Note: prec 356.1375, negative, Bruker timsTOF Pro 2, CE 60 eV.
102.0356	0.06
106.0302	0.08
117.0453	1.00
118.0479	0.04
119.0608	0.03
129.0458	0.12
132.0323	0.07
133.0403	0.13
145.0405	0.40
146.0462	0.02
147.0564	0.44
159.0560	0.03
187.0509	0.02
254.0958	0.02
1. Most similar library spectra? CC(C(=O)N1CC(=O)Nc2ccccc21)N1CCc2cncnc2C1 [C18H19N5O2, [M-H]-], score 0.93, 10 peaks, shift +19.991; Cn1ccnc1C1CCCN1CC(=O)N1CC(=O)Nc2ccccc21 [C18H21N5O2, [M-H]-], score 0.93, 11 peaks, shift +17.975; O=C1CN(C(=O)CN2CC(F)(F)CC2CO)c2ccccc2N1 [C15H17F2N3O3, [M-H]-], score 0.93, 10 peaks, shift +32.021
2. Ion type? [M-H]-
3. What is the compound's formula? C17H19N5O4
4. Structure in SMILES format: Cc1noc(C2CC(O)CN2CC(=O)N2CC(=O)Nc3ccccc32)n1
